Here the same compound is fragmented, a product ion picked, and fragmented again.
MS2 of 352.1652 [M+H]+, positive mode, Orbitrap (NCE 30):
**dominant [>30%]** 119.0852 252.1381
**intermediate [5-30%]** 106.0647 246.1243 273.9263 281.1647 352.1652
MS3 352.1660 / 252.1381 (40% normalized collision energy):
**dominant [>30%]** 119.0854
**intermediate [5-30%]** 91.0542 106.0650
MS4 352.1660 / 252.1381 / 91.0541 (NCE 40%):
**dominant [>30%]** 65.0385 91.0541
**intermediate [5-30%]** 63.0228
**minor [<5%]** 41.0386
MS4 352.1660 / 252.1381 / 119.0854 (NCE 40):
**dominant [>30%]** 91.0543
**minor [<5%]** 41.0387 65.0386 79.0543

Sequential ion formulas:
C20H22N3O3+, minus C3H4N2O2 gives C17H18NO+, minus C10H11NO gives C7H7+
C20H22N3O3+, minus C3H4N2O2 gives C17H18NO+, minus C8H7NO gives C9H11+
- Chemical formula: C20H21N3O3
- Give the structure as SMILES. CC(C)(C(=O)Nc1ccc(CC2NC(=O)NC2=O)cc1)c1ccccc1
